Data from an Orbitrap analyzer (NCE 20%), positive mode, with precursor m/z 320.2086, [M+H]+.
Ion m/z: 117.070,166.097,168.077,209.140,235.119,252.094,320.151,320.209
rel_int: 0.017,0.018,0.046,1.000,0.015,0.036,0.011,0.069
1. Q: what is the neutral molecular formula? C16H25N5O2
2. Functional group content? urea; piperazine
3. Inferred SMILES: C(C)Oc1ccc(N2CCN(C(=O)NC3CCCC3)CC2)nn1
